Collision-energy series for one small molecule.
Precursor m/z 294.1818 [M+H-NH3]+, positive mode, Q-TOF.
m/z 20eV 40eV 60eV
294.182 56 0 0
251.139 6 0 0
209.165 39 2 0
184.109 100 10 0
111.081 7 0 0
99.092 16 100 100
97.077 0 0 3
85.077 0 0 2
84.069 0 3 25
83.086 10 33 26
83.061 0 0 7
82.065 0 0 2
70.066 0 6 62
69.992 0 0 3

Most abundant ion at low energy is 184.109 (C8H14N3O2+); at high energy it is 99.092 (C5H11N2+).
Peak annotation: 209.165 C12H21N2O+; 184.109 C8H14N3O2+; 99.092 C5H11N2+; 84.069 C4H8N2+; 83.086 C6H11+; 70.066 C4H8N+
Formula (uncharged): C15H26N4O3
Propose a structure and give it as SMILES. NC(=O)NC(=O)CCN1CCN(C(=O)CC2CCCC2)CC1
What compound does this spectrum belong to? {3-[4-(2-cyclopentylacetyl)piperazin-1-yl]propanoyl}urea
